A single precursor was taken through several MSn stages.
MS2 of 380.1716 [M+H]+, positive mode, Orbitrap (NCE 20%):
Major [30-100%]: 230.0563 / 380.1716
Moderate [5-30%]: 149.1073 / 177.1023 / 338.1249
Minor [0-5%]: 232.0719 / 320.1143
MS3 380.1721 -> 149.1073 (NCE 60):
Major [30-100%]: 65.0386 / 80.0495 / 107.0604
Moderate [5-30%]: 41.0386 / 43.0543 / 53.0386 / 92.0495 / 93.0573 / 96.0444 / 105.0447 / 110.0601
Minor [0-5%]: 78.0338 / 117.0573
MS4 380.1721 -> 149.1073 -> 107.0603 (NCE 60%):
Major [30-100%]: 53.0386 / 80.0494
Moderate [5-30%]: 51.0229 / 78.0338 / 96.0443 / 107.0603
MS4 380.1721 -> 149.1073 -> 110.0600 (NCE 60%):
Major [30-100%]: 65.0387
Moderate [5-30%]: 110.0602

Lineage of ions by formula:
C20H22N5O3+ -(C11H9N3O3)-> C9H13N2+ -(C3H6)-> C6H7N2+
1. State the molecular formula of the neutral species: C20H21N5O3
2. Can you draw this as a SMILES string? CC(C)N(Cc1ccccn1)C(=O)c1cnc2c(c1)c(=O)[nH]c(=O)n2C1CC1
